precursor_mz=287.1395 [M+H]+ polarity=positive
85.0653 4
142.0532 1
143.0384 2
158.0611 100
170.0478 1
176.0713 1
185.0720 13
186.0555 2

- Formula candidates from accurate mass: C9H24ClN4O2P (-1.1 ppm), C16H18N2O3 (+1.7 ppm), C7H23N6O2PS (-6.5 ppm); 31 CHNOPSFCl formulas within 10 ppm
- Neutral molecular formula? C16H18N2O3
- Which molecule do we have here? 6-methoxy-N-(3-methyloxolan-3-yl)quinoline-2-carboxamide
- Structure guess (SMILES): COc1ccc2nc(C(=O)NC3(C)CCOC3)ccc2c1
- Which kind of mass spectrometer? Bruker timsTOF Pro 2
- CE: 40 eV
- Collision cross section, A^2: 169.7
